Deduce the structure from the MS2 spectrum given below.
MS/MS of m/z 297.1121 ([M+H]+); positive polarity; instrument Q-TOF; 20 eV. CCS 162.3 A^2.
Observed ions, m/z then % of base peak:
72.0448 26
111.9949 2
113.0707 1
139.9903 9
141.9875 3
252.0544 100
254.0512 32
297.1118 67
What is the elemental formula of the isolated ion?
C13H18ClN4O2+
Which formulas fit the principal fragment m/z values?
252.0544 C11H11ClN3O2+; 139.9903 C6H3ClNO+; 72.0448 C3H6NO+
Q: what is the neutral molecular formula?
C13H17ClN4O2
Detected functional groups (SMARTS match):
amide; urea; pyridine; piperazine; aryl chloride
Best-matching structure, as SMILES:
CN(C)C(=O)N1CCN(C(=O)c2cc(Cl)ccn2)CC1
